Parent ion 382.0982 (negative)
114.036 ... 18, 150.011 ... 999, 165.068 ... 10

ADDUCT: [M+HCOO]-
NEUTRAL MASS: 337.0993
FORMULA: C16H17ClFN3O2
FRAGMENTS: 150.011 C8H5ClN-
GROUPS: amide, benzene ring, indole, pyrrolidine, aryl chloride
SMILES: C(N)(=O)C1CC(F)CN1C(=O)CCn1ccc2cc(Cl)ccc21
INSTRUMENT: Bruker timsTOF Pro 2
COLLISION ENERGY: 20/40/60 eV combined
CCS: 186.5
